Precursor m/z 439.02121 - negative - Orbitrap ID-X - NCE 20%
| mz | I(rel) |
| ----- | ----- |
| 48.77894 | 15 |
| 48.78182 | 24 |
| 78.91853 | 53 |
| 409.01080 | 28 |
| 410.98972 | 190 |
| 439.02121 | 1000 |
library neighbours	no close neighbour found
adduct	[M-H]-
formula	C20H14BrFN4O2
smiles	n12cc(Br)ncc1nc(-c1ccc(F)cc1)c2Nc1ccc2c(c1)OCCO2
